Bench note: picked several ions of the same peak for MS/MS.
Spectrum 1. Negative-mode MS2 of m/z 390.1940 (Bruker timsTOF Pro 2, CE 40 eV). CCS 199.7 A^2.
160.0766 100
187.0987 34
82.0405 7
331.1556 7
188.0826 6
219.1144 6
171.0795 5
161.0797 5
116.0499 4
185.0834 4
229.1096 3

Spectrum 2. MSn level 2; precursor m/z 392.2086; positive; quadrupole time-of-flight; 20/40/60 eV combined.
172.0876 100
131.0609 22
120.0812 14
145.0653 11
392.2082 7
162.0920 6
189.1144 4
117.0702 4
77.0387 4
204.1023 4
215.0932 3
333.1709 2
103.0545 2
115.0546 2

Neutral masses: 391.2013 from 390.1940 as [M-H]-, 391.2013 from 392.2086 as [M+H]+.
1. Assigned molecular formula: C22H25N5O2
2. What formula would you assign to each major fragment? from the [M-H]- precursor, 331.1556 C20H19N4O-; 219.1144 C12H15N2O2-; 187.0987 C10H11N4-; 160.0766 C10H10NO-; 82.0405 C3H4N3-
3. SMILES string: CC(=O)NC(CC(=O)NC(c1ccccc1)c1n[nH]c(C)n1)c1ccc(C)cc1
